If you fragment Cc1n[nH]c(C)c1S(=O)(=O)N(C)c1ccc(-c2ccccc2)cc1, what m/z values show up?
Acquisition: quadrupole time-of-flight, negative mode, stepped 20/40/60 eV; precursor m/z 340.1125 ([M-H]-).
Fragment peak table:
94.0544 | 55 <C5H6N2->; 110.0491 | 13; 158.0155 | 100 <C5H6N2O2S->; 340.1130 | 97 <C18H18N3O2S->
